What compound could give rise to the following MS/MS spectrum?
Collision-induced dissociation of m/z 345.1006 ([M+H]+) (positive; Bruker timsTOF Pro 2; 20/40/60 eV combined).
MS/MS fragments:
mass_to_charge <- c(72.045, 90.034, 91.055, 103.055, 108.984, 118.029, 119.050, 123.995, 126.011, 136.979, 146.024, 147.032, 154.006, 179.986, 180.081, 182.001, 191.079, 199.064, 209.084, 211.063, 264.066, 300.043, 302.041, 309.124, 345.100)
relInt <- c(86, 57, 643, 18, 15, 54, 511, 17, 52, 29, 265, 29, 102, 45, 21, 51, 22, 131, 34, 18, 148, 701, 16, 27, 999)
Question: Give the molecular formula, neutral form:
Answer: C18H17ClN2O3
Question: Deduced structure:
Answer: c1ccc2c(c1)OCC2C(=O)Nc1cc(C(=O)N(C)C)ccc1Cl
